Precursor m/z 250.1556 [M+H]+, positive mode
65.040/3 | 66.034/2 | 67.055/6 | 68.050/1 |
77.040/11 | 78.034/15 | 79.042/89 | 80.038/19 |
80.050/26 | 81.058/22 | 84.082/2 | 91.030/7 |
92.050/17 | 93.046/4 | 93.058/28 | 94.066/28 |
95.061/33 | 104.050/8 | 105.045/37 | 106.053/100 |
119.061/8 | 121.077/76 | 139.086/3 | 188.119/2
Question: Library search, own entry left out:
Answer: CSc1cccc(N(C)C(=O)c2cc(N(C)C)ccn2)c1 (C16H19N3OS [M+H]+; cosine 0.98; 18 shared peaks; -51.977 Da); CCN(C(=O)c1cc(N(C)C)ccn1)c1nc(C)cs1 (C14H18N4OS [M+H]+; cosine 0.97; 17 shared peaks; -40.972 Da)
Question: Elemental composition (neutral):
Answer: C13H19N3O2
Question: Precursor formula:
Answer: C13H20N3O2+
Question: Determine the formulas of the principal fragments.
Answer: 121.077 C7H9N2+, 106.053 C6H6N2+, 105.045 C6H5N2+, 94.066 C6H8N+, 93.058 C6H7N+, 81.058 C5H7N+, 80.050 C5H6N+, 79.042 C5H5N+
Question: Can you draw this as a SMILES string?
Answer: CN(C)c1ccnc(C(=O)N2CCCC(O)C2)c1
Question: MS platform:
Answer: Bruker timsTOF Pro 2
Question: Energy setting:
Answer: 60 eV
Question: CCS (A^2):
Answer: 157.3
